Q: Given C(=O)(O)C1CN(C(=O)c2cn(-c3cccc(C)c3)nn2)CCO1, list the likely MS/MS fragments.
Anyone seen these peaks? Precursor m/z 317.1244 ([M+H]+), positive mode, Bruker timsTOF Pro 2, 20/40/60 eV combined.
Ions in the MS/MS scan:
160.076(100)
158.060(79)
176.071(59)
130.065(41)
91.054(41)
117.057(23)
317.125(22)
131.073(19)
Ion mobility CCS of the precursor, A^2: 174.1
